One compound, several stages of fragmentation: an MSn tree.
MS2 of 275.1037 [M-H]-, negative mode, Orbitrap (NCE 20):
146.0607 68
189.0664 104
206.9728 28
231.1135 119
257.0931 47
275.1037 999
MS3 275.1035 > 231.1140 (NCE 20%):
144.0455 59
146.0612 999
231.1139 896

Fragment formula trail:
C14H15N2O4- -(CO2)-> C13H15N2O2-
Question: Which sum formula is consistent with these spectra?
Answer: C14H16N2O4
Question: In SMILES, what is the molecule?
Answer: O=C(O)CCCNC(=O)c1ccc2c(c1)CCC(=O)N2
